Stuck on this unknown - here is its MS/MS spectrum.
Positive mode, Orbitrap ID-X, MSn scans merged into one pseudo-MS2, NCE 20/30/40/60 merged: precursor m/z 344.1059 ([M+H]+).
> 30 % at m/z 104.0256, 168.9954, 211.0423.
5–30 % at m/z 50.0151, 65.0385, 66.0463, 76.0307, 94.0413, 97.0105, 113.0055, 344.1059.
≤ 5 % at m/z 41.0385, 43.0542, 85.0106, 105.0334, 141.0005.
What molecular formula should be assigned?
C17H17N3O3S
Structure, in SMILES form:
CCCS(=O)(=O)c1ccccc1C(=O)Nc1nc2ccccc2[nH]1
Library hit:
N-(1H-1,3-benzodiazol-2-yl)-2-(propane-1-sulfonyl)benzamide
